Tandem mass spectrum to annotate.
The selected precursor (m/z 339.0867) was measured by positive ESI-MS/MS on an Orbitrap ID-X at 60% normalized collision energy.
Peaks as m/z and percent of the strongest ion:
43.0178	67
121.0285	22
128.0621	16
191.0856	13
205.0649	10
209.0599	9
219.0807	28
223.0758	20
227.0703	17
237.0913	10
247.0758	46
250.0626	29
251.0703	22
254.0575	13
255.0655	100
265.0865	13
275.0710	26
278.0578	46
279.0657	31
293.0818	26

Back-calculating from [M+H]+, 339.0867 - 1.0073 yields a neutral mass of 338.0794 Da.
53 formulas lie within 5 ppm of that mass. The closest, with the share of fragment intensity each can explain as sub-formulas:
C10H16FN4O6P +0.8 ppm, 98%
C19H14O6 +1.1 ppm, 100%
C9H12F2N6O6 +2.3 ppm, 100%
Rather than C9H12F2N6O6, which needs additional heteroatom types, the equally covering C19H14O6 is selected (+1.1 ppm, RDBE 13).
Annotated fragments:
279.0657 C17H11O4+, loss of C2H4O2
278.0578 C17H10O4+, loss of C2H5O2
255.0655 C15H11O4+, loss of C4H4O2
247.0758 C17H11O2+, loss of C2H4O4
43.0178 C2H3O+, loss of C17H12O5
The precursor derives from Rabelomycin (C19H14O6), SMILES Oc1cc2c(c3c1C(=O)c1c(O)cccc1C3=O)C(=O)CC(C)(O)C2.
NPClassifier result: Polyketides; Polycyclic aromatic polyketides; Angucyclines
